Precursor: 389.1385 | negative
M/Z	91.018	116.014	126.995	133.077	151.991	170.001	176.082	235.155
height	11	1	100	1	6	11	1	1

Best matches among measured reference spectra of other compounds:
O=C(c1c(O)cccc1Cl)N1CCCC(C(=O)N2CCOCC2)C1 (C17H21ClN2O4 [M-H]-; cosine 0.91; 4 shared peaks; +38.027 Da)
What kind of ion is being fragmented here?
[M-H]-
Formula:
C19H23ClN4O3
What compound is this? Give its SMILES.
CC(C)NC(=O)c1cnn2c1CC(CNC(=O)c1cc(Cl)ccc1O)CC2
Instrument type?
Bruker timsTOF Pro 2
Which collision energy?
60 eV
CCS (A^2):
191.5
